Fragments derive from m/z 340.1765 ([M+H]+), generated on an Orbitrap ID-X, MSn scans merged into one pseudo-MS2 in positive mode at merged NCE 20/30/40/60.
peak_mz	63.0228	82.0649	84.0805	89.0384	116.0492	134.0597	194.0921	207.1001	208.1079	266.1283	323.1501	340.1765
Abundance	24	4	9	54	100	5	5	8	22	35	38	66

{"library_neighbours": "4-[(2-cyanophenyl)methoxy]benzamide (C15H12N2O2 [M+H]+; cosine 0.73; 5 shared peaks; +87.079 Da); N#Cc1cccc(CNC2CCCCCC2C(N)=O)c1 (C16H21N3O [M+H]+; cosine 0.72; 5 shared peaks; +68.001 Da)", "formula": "C18H21N5O2", "smiles": "Cn1c(=O)cc(N2CCCC(N)C2)n(Cc2ccccc2C#N)c1=O", "name": "Alogliptin"}
